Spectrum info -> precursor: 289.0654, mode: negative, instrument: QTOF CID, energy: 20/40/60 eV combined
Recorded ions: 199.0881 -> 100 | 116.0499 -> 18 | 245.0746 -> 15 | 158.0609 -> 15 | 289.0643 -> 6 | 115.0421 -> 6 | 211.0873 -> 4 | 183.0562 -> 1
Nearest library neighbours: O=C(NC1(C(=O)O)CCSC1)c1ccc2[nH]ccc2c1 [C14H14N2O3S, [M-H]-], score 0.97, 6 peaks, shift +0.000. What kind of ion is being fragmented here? [M-H]-. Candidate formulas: C14H14N2O3S (+0.6 ppm), C14H11F5O (-1.1 ppm), C9H17F3N2OS2 (-2.6 ppm), C15H7FN6 (+3.6 ppm); 57 CHNOPSFCl formulas within 10 ppm. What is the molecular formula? C14H14N2O3S. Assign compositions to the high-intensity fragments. 245.0746 C13H13N2OS-; 211.0873 C13H11N2O-; 199.0881 C12H11N2O-; 116.0499 C8H6N-. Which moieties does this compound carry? carboxylic acid; amide; thioether; benzene ring; indole. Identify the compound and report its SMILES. O=C(NC1(C(=O)O)CCSC1)c1cccc2[nH]ccc12.
